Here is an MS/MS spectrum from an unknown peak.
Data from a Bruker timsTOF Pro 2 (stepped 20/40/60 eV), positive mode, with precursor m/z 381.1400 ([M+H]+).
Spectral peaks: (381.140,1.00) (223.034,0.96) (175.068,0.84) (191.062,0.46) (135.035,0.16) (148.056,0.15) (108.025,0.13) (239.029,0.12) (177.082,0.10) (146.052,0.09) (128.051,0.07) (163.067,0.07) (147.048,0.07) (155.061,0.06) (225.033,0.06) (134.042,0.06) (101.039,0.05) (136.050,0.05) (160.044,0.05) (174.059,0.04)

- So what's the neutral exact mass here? 380.1318
- Assign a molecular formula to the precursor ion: C17H22FN4O3S+
- Annotated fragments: 239.029 C10H8FN2O2S+; 223.034 C10H8FN2OS+; 175.068 C10H8FN2+
- Calculated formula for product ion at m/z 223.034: C10H8FN2OS+
- How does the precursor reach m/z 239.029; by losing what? C7H14N2O
- what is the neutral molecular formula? C17H21FN4O3S
- Calculate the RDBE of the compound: 9
- Substructures: lactam, sulfonamide, benzene ring, pyrazole, aryl fluoride
- Canonical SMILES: Cc1cnn(-c2ccc(S(=O)(=O)NC3CCN(C(C)C)C3=O)cc2F)c1
